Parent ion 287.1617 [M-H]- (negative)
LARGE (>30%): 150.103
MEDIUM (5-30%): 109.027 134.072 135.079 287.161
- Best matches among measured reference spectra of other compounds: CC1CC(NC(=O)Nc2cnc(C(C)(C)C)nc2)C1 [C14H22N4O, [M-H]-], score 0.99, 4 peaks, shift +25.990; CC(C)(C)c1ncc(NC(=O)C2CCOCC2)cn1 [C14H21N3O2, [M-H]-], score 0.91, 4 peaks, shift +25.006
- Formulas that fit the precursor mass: C9H20F4N6 (+1.5 ppm), C13H24N2O5 (+1.6 ppm), C14H20N6O (-3.1 ppm); 7 CHNOPSFCl formulas within 5 ppm
- Best-fit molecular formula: C14H20N6O
- Key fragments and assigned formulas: 150.103 C8H12N3-; 135.079 C7H9N3-; 134.072 C7H8N3-
- Give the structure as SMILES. Cn1cc(CNC(=O)Nc2cnc(C(C)(C)C)nc2)cn1
- Which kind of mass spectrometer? Orbitrap ID-X
- Collision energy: NCE 20/30/60 merged
